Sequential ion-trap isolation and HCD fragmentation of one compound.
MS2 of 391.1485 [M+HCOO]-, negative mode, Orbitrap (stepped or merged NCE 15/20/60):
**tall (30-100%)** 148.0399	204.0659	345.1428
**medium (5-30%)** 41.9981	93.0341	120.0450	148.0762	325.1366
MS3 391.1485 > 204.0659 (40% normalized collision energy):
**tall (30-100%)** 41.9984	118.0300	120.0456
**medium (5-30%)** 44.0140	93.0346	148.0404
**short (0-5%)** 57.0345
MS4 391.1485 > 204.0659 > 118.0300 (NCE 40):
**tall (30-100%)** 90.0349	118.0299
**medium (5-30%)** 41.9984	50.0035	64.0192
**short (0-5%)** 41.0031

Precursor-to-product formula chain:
C17H22F3N2O5- -(C6H12F3NO2)-> C11H10NO3- -(C4H6O2)-> C7H4NO-
{"formula": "C16H21F3N2O3", "smiles": "CC(C)C(NC(=O)NC1c2ccccc2OCC1CO)C(F)(F)F"}
